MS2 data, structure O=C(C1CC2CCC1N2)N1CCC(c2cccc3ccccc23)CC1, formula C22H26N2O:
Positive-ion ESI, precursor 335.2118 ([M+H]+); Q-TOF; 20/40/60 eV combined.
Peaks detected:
68.050	4	C4H6N+
79.055	3	C6H7+
80.050	42	C5H6N+
81.071	15	C6H9+
82.068	3
84.081	5	C5H10N+
96.081	6	C6H10N+
124.076	100	C7H10NO+
212.144	22	C15H18N+
335.213	100	C22H27N2O+
Collision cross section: 193.1
